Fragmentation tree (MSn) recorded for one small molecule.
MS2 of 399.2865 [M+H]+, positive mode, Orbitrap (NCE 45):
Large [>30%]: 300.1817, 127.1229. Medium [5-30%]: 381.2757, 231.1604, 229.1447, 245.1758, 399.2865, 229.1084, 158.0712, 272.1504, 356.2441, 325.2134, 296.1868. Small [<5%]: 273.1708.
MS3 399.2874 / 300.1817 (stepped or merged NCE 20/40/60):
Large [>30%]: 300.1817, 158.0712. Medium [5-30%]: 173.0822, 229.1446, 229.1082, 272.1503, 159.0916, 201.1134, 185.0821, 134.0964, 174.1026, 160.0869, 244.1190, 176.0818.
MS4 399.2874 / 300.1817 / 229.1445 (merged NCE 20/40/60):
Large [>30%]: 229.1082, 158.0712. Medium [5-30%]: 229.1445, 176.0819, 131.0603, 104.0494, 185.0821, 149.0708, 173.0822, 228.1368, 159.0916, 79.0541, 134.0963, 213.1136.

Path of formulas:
C22H35N6O+, minus C6H13N gives C16H22N5O+, minus C3H5NO gives C13H17N4+
{"formula": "C22H34N6O", "smiles": "CCN(CC)c1nc(C(=O)N2CCN(CC(C)C)CC2)nc2nc(C)cc(C)c12", "name": "N,N-DIETHYL-5,7-DIMETHYL-2-[4-(2-METHYLPROPYL)PIPERAZINE-1-CARBONYL]PYRIDO[2,3-D]PYRIMIDIN-4-AMINE"}
